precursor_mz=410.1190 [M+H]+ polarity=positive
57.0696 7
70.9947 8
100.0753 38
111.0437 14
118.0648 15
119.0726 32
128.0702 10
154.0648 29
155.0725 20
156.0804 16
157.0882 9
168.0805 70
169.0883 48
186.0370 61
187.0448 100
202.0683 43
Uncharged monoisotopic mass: 409.1130. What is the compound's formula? C18H23N3O4S2. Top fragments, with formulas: 168.0805 C12H10N+, 157.0882 C11H11N+, 128.0702 C6H10NO2+, 119.0726 C8H9N+, 118.0648 C8H8N+, 111.0437 C6H7O2+, 100.0753 C5H10NO+, 57.0696 C4H9+. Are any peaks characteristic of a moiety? 57.0696 = butyl cation. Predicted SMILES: CC(NC(=O)CCCCC(N)=O)c1ccccc1NS(=O)(=O)c1cccs1. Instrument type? Orbitrap ID-X. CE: 60% (normalized).
